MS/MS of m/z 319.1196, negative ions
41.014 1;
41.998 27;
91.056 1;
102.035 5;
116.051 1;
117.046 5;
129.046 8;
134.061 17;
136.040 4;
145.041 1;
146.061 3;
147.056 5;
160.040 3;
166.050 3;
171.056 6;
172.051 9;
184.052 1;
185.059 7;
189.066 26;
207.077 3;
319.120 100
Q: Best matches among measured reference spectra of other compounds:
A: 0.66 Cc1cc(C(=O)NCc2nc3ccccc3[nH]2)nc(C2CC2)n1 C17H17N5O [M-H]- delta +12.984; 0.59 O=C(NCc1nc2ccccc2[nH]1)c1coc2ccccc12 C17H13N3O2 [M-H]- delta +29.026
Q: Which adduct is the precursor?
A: [M-H]-
Q: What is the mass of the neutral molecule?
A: 320.1273
Q: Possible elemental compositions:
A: C18H16N4O2 (-1.4 ppm), C9H22ClFN4O5 (+1.9 ppm), C8H22FN4O6P (+2.4 ppm), C13H16F4N4O (+2.7 ppm); 27 CHNOPSFCl formulas within 5 ppm
Q: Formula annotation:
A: C18H16N4O2
Q: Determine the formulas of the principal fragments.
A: 189.066 C10H9N2O2-; 172.051 C9H6N3O-; 134.061 C8H8NO-; 129.046 C8H5N2-; 41.998 CNO-
Q: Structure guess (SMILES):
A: NC(=O)c1cccc(CCNC(=O)c2ccc3nccnc3c2)c1
Q: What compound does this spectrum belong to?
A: N-[2-(3-carbamoylphenyl)ethyl]quinoxaline-6-carboxamide
Q: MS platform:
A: Orbitrap ID-X, MSn scans merged into one pseudo-MS2
Q: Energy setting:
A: NCE 20/30/40/60 merged
